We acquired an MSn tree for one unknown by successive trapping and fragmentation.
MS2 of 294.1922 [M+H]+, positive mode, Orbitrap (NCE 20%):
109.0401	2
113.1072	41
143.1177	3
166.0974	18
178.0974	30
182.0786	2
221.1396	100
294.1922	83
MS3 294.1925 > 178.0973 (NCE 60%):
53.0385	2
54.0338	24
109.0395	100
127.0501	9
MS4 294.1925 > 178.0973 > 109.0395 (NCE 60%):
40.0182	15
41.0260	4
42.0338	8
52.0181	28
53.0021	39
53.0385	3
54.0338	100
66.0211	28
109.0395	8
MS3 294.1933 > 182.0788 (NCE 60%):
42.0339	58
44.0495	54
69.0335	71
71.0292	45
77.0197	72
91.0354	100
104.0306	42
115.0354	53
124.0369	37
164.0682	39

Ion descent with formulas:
C14H24N5O2+ -(C5H12N2O)-> C9H12N3O+ -(C4H7N)-> C5H5N2O+
1. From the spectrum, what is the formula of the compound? C14H23N5O2
2. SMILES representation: CCNC(=O)CN1CCCN(C(=O)c2ccnn2C)CC1
